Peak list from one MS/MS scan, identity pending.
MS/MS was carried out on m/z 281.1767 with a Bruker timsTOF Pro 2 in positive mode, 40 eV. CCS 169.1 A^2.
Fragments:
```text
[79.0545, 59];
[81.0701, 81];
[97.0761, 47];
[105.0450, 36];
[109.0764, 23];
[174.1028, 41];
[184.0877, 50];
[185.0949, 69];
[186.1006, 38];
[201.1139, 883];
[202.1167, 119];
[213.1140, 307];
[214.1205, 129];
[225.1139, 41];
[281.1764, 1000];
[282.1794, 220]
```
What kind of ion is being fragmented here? [M+H]+. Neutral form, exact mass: 280.1688. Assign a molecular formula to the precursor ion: C17H21N4+. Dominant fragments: 213.1140 C12H13N4+, 201.1139 C11H13N4+, 81.0701 C6H9+. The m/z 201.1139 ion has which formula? C11H13N4+. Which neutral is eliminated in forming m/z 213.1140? C5H8. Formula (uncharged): C17H20N4. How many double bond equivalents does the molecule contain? 10. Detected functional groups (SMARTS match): aniline nitrogen; pyridine; piperidine; pyrrolidine; pyrimidine. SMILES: Cc1nc(-c2cccnc2)nc(N2CC3CCC2C3)c1C.
